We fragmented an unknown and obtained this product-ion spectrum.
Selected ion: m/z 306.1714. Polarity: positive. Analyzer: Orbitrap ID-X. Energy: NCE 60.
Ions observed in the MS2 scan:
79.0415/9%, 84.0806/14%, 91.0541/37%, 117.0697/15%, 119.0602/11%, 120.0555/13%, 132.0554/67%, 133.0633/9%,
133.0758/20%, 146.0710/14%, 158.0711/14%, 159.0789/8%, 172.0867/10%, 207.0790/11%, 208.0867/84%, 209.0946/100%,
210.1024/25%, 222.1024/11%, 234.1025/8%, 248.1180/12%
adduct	[M+H]+
formula	C18H19N5
smiles	c1ccc(-c2cn(-c3cccc(N4CCCCC4)n3)nn2)cc1
